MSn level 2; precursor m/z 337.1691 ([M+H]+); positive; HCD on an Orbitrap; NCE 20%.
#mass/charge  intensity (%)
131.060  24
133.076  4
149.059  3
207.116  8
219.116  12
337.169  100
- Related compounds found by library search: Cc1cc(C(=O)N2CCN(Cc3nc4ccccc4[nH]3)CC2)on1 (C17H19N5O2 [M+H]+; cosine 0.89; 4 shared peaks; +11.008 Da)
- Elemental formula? C16H24N4O2S
- Which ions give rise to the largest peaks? 219.116 C9H19N2O2S+; 207.116 C8H19N2O2S+; 133.076 C8H9N2+; 131.060 C8H7N2+
- Tentative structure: CCCCS(=O)(=O)N1CCN(Cc2nc3ccccc3[nH]2)CC1
